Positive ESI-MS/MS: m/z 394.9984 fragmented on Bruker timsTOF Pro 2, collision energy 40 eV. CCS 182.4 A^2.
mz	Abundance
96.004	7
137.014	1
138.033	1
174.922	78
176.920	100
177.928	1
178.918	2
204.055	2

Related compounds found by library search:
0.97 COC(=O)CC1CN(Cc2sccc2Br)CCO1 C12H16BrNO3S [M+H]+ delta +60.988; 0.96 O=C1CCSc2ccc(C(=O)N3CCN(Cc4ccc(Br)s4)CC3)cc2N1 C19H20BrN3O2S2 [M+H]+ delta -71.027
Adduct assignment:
[M+H]+
Elemental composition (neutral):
C15H15BrN4S2
Which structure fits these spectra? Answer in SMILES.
Brc1ccc(CN2CCN(c3ncnc4sccc34)CC2)s1
